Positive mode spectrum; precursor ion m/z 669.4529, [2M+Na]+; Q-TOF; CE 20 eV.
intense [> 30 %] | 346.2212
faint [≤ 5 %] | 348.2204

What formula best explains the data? C16H29N5O2
Precursor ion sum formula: C32H58N10NaO4+
Major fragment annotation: 346.2212 C16H29N5NaO2+
